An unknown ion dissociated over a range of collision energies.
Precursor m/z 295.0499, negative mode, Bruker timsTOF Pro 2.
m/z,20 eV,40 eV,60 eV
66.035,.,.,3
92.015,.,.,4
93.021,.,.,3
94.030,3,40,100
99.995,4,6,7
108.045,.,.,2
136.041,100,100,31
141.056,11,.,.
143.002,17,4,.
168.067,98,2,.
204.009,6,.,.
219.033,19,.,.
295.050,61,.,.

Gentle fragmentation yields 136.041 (C7H6NO2-) as the main ion, while stronger fragmentation makes 94.030 (C5H4NO-) the main ion.
{"adduct": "[M-H]-", "formula": "C13H13ClN2O4", "name": "methyl 5-{[(4-chloro-1H-pyrrol-2-yl)formamido]methyl}-2-methylfuran-3-carboxylate", "smiles": "COC(=O)c1cc(CNC(=O)c2cc(Cl)c[nH]2)oc1C"}
